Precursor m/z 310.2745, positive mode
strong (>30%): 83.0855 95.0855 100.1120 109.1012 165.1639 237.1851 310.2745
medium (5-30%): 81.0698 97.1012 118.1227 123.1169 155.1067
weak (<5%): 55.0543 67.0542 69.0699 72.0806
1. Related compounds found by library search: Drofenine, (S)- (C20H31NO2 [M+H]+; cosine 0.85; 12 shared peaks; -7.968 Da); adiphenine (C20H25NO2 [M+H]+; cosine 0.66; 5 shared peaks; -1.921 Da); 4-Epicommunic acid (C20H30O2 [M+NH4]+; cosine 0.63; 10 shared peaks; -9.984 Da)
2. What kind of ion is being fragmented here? [M+H]+
3. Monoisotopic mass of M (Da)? 309.2668
4. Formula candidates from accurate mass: C19H35NO2 (+1.4 ppm)
5. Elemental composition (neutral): C19H35NO2
6. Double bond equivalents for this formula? 3
7. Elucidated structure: CCN(CC)CCOC(=O)C1(C2CCCCC2)CCCCC1
8. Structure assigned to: dicyclomine
9. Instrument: Orbitrap ID-X
10. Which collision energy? NCE 30%
